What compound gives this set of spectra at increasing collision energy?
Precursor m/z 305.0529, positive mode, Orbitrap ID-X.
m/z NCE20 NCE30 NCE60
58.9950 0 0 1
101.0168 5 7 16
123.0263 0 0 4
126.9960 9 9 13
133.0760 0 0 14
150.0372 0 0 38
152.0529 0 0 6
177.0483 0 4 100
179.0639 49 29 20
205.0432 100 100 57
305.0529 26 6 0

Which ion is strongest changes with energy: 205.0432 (C10H9N2OS+) at the low end, 177.0483 (C9H9N2S+) at the high end.
ADDUCT: [M+H]+
FRAGMENTS: 205.0432 C10H9N2OS+, 179.0639 C9H11N2S+, 177.0483 C9H9N2S+, 126.9960 C4H3N2OS+, 101.0168 C3H5N2S+
FORMULA: C13H12N4OS2
SMILES: Cc1cc(C)c2c(N)c(C(=O)Nc3nccs3)sc2n1
